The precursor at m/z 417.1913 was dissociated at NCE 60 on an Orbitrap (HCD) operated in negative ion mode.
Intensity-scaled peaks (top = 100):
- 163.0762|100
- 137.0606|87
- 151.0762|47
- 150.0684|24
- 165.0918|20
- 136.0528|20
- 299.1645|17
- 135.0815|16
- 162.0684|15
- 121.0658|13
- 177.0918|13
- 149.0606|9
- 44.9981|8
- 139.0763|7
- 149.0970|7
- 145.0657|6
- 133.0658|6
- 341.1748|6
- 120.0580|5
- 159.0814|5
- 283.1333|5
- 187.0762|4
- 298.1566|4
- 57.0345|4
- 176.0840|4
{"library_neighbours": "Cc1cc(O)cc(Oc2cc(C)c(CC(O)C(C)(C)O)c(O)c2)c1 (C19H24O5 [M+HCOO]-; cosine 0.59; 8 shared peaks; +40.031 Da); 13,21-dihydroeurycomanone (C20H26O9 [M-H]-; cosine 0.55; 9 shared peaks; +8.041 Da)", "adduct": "[M+HCOO]-", "neutral_mass": "372.1937", "candidate_formulas": "C22H28O5 (-1.5 ppm), C18H24F4N4 (-1.6 ppm), C11H30ClN8O2P (+3.5 ppm), C15H33O8P (+4.8 ppm); 31 CHNOPSFCl formulas within 5 ppm", "formula": "C22H28O5", "fragments": "299.1645 C19H23O3-; 165.0918 C10H13O2-; 163.0762 C10H11O2-; 151.0762 C9H11O2-; 150.0684 C9H10O2-; 137.0606 C8H9O2-; 136.0528 C8H8O2-; 135.0815 C9H11O-", "class": "Hydroxysteroids", "smiles": "CC1CC2C3CCC4=CC(=O)C=CC4(C)C3C(=O)CC2(C)C1(O)C(=O)CO", "name": "meprednisone"}
